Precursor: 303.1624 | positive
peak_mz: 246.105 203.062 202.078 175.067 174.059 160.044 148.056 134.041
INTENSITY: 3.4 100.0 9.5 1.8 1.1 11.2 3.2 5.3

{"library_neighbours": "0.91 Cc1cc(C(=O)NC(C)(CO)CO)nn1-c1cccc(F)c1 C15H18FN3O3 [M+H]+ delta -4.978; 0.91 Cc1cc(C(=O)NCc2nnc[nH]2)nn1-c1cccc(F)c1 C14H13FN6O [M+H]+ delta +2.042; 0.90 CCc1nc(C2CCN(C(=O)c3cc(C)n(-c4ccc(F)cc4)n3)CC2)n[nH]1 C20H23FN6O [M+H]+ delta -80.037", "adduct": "[M+H]+", "formula": "C16H19FN4O", "fragments": "246.105 C13H13FN3O+; 203.062 C11H8FN2O+; 202.078 C11H9FN3+; 160.044 C9H5FN2+", "groups": "amide, secondary amine, benzene ring, piperazine, pyrazole, aryl fluoride", "smiles": "Cc1cc(C(=O)N2CCNC(C)C2)nn1-c1ccc(F)cc1", "instrument": "Bruker timsTOF Pro 2", "collision_energy": "40 eV", "ccs": "171.9"}
